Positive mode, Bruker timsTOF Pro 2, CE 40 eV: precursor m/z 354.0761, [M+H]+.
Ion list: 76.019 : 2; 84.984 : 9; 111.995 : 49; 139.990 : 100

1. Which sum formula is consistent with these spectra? C17H12ClN5O2
2. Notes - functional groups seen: benzene ring; pyridine; imidazole; aryl chloride
3. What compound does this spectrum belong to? 1-{3-[5-(3-chloropyridin-4-yl)-1,2,4-oxadiazol-3-yl]phenyl}-5-methyl-2,3-dihydro-1H-imidazol-2-one
4. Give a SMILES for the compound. Cc1c[nH]c(=O)n1-c1cccc(-c2noc(-c3ccncc3Cl)n2)c1
